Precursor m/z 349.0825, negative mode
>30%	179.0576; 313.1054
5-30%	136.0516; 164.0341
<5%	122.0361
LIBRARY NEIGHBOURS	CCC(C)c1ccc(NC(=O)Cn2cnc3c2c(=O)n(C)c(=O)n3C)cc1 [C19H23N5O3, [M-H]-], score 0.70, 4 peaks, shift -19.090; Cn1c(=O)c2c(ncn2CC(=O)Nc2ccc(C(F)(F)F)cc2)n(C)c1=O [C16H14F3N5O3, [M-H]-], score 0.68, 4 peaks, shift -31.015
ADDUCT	[M+Cl]-
CANDIDATE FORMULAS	C11H23O8P (+0.1 ppm), C13H22Cl2F2N2 (+0.9 ppm), C14H14N6O3 (+1.1 ppm), C11H21ClF2N4S (-4.0 ppm); 27 CHNOPSFCl formulas within 5 ppm
FORMULA	C14H14N6O3
FRAGMENTS	313.1054 C14H13N6O3-, 179.0576 C7H7N4O2-
NAME	2-(1,3-dimethyl-2,6-dioxo-1,2,3,6-tetrahydro-7H-purin-7-yl)-N-(4-pyridinyl)acetamide
SMILES	Cn1c(=O)c2c(ncn2CC(=O)Nc2ccncc2)n(C)c1=O
INSTRUMENT	Orbitrap ID-X
COLLISION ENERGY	stepped or merged NCE 15/20/60
